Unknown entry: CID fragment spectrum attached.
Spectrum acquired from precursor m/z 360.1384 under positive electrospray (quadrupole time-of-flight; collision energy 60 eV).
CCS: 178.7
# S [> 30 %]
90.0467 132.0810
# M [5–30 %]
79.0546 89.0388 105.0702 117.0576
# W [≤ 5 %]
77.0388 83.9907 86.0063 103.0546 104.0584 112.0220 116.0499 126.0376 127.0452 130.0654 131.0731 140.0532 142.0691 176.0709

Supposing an [M+H]+ ion, M works out to 360.1384 - 1.0073 = 359.1311 Da.
Neutral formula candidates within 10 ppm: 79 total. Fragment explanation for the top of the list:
C11H21N9OS2 +0.2 ppm, 100%
C15H22FN3O4S -1.1 ppm, 100%
C13H16F3N7O2 -1.8 ppm, 100%
C18H21N3O3S +2.1 ppm, 100%
C14H20F2N5O2P -3.2 ppm, 100%
Both C18H21N3O3S and C11H21N9OS2 account for the product ions equally. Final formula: C18H21N3O3S (+2.1 ppm, RDBE 10).
Explaining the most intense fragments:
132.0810 C9H10N+, loss of C9H12N2O3S
117.0576 C8H7N+, loss of C10H15N2O3S
90.0467 C7H6+, loss of C11H16N3O3S
89.0388 C7H5+, loss of C11H17N3O3S
86.0063 C3H4NS+, loss of C15H18N2O3
79.0546 C6H7+, loss of C12H15N3O3S
77.0388 C6H5+, loss of C12H17N3O3S; phenyl
Fragment-to-structure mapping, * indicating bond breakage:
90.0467 *Cc1ccc(*)cc1
89.0388 *Cc1ccc(*)cc1
86.0063 *c1cnc(*)s1
79.0546 *c1ccc(*)cc1
This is 2-tert-butyl-N-{[4-(2-oxo-1,3-oxazolidin-3-yl)phenyl]methyl}-1,3-thiazole-5-carboxamide (C18H21N3O3S): CC(C)(C)c1ncc(C(=O)NCc2ccc(N3CCOC3=O)cc2)s1
